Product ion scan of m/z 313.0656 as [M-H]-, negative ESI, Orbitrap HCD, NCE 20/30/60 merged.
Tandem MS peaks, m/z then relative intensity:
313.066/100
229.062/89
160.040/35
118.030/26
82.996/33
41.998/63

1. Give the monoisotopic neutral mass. 314.0725
2. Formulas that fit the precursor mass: C14H8F2N6O (+0.4 ppm), C16H11F5O (-0.4 ppm), C9H14N8OS2 (-1.0 ppm), C16H14N2O3S (+1.2 ppm), C13H18ClF3OS (+3.1 ppm); 36 CHNOPSFCl formulas within 5 ppm
3. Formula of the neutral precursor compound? C16H14N2O3S
4. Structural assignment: O=C(NCCNc1cc(=O)oc2ccccc12)c1cccs1
